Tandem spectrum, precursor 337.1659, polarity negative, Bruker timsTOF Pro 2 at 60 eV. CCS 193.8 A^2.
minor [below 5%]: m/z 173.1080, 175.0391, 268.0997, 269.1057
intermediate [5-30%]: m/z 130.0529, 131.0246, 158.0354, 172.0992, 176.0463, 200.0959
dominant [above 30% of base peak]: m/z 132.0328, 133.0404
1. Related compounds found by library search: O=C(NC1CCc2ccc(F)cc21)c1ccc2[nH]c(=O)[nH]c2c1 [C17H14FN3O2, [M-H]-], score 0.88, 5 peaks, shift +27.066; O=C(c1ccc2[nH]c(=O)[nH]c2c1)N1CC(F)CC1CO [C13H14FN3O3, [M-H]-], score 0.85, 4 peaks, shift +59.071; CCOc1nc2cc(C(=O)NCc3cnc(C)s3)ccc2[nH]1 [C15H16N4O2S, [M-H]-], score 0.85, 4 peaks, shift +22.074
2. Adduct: [M-H]-
3. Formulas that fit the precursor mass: C9H20F2N10O2 (-2.1 ppm), C12H27FN6S2 (+2.7 ppm), C19H22N4O2 (-3.3 ppm); 36 CHNOPSFCl formulas within 10 ppm
4. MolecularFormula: C19H22N4O2
5. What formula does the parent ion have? C19H21N4O2-
6. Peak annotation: 200.0959 C12H12N2O-; 176.0463 C8H6N3O2-; 172.0992 C11H12N2-; 158.0354 C8H4N3O-; 133.0404 C7H5N2O-; 132.0328 C7H4N2O-; 131.0246 C7H3N2O-; 130.0529 C8H6N2-
7. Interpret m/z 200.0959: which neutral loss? C7H9N2O
8. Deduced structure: Cn1cccc1CNC(=O)c1ccc2c(c1)[nH]c(=O)n2C1CCCC1
